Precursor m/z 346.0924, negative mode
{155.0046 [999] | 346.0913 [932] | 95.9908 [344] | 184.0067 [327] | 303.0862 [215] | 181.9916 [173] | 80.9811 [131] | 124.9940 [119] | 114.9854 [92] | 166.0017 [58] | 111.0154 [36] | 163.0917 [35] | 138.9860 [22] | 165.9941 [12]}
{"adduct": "[M-H]-", "formula": "C18H18FNO3S", "smiles": "COC(=O)c1csc(NC(=O)C2(c3ccc(F)cc3)CCCC2)c1", "instrument": "Bruker timsTOF Pro 2", "collision_energy": "40 eV", "ccs": "185.5"}
